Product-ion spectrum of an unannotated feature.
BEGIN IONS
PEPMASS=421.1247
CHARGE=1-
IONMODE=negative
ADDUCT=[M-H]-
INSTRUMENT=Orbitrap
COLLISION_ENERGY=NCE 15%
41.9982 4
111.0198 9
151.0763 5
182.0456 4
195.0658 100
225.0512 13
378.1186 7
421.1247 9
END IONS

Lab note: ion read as [M-H]-, so M = 421.1247 + 1.0073 = 422.1320 Da.
My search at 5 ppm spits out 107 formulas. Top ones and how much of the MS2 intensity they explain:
C14H23ClN6O7 +0.7 ppm, 100%
C13H23N6O8P +1.1 ppm, 100%
C19H22N2O9 -1.3 ppm, 100%
C15H18F4N6O4 -1.4 ppm, 100%
Rather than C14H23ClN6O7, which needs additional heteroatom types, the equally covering C19H22N2O9 is selected (-1.3 ppm, RDBE 10).
Explaining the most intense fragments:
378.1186 C18H20NO8-, loss of CHNO
225.0512 C9H9N2O5-, loss of C10H12O4
195.0658 C10H11O4-, loss of C9H10N2O5
182.0456 C8H8NO4-, loss of C11H13NO5
151.0763 C9H11O2-, loss of C10H10N2O7
111.0198 C4H3N2O2-, loss of C15H18O7
41.9982 CNO-, loss of C18H21NO8; cyanate
Fragment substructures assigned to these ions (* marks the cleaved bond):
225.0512 *C1C(CO)OC(n2ccc(=O)[nH]c2=O)C1O
195.0658 *OC(=O)c1c(C)cc(OC)cc1OC
151.0763 *c1c(C)cc(OC)cc1OC
111.0198 *n1ccc(=O)[nH]c1=O
Assigned: kipukasin D / C19H22N2O9 / C(=O)(OC1C(CO)OC(n2ccc(=O)[nH]c2=O)C1O)c1c(C)cc(OC)cc1OC
Reported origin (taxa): Aspergillus versicolor
